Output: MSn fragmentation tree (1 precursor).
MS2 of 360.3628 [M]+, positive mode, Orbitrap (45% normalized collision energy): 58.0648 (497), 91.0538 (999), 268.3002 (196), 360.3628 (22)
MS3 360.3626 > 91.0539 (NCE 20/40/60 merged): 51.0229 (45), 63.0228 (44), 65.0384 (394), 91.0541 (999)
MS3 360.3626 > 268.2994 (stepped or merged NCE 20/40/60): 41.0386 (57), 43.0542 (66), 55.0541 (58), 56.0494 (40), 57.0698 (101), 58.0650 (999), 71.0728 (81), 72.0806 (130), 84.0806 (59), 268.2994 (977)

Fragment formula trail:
C25H46N+ -(C18H39N)-> C7H7+
C25H46N+ -(C7H8)-> C18H38N+
Which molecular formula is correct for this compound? C25H46N+
Name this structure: Cetalkonium
Structure, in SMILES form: CCCCCCCCCCCCCCCC[N+](C)(C)Cc1ccccc1
